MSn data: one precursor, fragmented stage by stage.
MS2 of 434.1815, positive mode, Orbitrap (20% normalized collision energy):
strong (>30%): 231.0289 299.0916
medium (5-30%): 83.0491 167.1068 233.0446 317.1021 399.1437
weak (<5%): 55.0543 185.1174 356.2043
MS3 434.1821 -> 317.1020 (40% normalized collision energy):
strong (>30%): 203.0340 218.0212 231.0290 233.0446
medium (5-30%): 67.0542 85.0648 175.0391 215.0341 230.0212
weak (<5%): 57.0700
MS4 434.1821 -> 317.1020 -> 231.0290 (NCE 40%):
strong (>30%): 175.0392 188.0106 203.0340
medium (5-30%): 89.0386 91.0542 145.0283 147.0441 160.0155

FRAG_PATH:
C22H28NO8+ -(C5H11NO2)-> C17H17O6+ -(C5H10O)-> C12H7O5+
Question: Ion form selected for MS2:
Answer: [M+NH4]+
Question: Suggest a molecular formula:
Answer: C22H24O8
Question: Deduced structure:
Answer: CC(=CC)C(=O)OC(COc1c2occc2c(OC)c2ccc(=O)oc12)C(C)(C)O
